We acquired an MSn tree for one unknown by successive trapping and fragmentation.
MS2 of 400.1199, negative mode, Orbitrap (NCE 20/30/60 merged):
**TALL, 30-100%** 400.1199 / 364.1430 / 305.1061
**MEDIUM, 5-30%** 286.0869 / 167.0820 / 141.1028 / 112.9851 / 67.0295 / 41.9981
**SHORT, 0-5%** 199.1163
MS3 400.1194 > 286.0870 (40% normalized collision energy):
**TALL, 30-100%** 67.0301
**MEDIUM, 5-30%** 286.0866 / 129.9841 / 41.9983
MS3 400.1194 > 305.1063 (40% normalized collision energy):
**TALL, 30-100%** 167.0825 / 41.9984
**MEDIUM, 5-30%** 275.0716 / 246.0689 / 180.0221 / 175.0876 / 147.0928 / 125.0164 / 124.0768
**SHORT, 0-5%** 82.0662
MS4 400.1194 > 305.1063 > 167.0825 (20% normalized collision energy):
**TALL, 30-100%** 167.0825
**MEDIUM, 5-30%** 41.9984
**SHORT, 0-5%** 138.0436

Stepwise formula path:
C18H24Cl2N3O3- -(C2H6ClNO)-> C16H18ClN2O2- -(C8H7Cl)-> C8H11N2O2-
Precursor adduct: [M+Cl]-. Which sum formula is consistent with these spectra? C18H24ClN3O3. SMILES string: c1(C(CC(=O)NC2(C(=O)NC)CCCC2)NC(C)=O)ccc(Cl)cc1. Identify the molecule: 1-[3-(4-chlorophenyl)-3-acetamidopropanamido]-N-methylcyclopentane-1-carboxamide.
